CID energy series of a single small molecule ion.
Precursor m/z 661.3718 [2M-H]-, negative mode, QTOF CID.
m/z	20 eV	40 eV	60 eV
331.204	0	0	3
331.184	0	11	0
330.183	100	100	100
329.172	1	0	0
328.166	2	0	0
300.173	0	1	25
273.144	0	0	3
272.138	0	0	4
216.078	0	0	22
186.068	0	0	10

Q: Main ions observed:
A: 330.183 C18H24N3O3-; 300.173 C17H22N3O2-; 216.078 C11H10N3O2-
Q: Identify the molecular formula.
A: C18H25N3O3
Q: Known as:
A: N-(2,2-diethyl-3-methoxycyclobutyl)-2-(hydroxymethyl)-1H-1,3-benzodiazole-5-carboxamide
Q: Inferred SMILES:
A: CCC1(CC)C(NC(=O)c2ccc3[nH]c(CO)nc3c2)CC1OC
